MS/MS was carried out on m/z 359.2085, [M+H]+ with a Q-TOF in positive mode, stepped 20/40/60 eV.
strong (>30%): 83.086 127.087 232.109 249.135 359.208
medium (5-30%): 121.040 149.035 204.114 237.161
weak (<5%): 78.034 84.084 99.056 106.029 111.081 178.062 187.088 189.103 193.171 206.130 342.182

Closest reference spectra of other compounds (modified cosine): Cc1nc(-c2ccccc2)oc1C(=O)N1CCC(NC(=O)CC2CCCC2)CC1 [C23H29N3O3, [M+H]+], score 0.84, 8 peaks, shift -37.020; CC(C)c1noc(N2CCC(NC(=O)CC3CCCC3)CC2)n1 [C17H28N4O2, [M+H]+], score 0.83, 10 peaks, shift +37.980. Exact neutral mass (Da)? 358.2005. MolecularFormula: C19H26N4O3. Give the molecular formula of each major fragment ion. 249.135 C12H17N4O2+; 237.161 C13H21N2O2+; 232.109 C12H14N3O2+; 204.114 C11H14N3O+; 149.035 C7H5N2O2+; 127.087 C6H11N2O+; 121.040 C6H5N2O+; 83.086 C6H11+. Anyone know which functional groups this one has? amide; pyridine; piperidine. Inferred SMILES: NC(=O)c1ccc(C(=O)N2CCC(NC(=O)C3CCCCC3)CC2)cn1.
